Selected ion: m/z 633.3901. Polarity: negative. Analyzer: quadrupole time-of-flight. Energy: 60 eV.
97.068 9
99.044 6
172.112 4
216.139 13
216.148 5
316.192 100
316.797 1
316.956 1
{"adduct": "[2M-H]-", "neutral_mass": "317.1991", "formula": "C19H27NO3", "precursor_ion": "C38H53N2O6-", "fragments": "316.192 C19H26NO3-, 216.139 C14H18NO-, 97.068 C6H9O-", "smiles": "CC(C)(CC(=O)O)CC(=O)N1CC(C)(C)CC1c1ccccc1"}
